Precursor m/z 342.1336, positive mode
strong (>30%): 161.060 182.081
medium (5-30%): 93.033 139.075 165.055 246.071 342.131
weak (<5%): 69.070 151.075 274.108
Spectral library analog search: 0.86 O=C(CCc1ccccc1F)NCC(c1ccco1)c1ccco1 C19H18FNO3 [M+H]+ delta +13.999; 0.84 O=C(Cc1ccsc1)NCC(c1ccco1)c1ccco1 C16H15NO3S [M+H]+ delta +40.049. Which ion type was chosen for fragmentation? [M+H]+. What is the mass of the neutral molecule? 341.1263. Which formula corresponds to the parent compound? C19H19NO5. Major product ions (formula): 182.081 C9H12NO3+; 165.055 C9H9O3+; 161.060 C10H9O2+; 139.075 C8H11O2+; 93.033 C6H5O+. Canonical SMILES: COc1cc(OC)cc(C(=O)NCC(c2ccco2)c2ccco2)c1. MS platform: Orbitrap ID-X. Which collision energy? NCE 20%.
